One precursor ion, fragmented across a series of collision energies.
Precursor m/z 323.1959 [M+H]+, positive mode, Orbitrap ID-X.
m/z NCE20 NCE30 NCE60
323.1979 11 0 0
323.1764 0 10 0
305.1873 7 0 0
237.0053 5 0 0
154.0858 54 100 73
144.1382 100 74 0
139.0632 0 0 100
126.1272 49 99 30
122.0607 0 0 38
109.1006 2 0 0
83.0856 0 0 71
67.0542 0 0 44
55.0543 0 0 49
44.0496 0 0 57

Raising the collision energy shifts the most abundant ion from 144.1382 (C8H18NO+) to 139.0632 (C7H9NO2+).
1. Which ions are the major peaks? 154.0858 C8H12NO2+; 144.1382 C8H18NO+; 139.0632 C7H9NO2+; 126.1272 C8H16N+; 122.0607 C7H8NO+; 83.0856 C6H11+; 67.0542 C5H7+; 55.0543 C4H7+
2. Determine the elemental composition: C17H26N2O4
3. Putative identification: 1-(2-cyclohexyl-2-hydroxyethyl)-3-(2,4-dimethoxyphenyl)urea
4. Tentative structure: COc1ccc(NC(=O)NCC(O)C2CCCCC2)c(OC)c1
